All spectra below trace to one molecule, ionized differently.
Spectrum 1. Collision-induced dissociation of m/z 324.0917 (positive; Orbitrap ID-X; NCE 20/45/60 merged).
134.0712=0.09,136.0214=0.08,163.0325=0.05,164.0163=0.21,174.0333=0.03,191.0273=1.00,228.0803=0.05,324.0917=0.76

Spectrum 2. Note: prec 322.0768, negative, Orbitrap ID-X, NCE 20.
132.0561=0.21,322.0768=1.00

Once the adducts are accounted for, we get 323.0844 from 324.0917 as [M+H]+, 323.0841 from 322.0768 as [M-H]-.
formula	C16H13N5OS
fragments	from the [M+H]+ precursor, 191.0273 C9H7N2OS+; 163.0325 C8H7N2S+; 136.0214 C7H6NS+; 134.0712 C7H8N3+
smiles	Cc1cn2nc(C(=O)Nc3nc4c(C)cccc4s3)ccc2n1
